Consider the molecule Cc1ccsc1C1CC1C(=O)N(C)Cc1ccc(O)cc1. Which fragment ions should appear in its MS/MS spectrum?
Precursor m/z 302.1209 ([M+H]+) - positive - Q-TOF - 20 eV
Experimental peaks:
Big peaks (over 30%)	196.0794,165.0373,107.0495
Mid-size peaks (5 to 30%)	302.1216,208.0798,147.0808,137.0424
Small peaks (up to 5%)	195.0711,145.0651,139.0576,98.0609
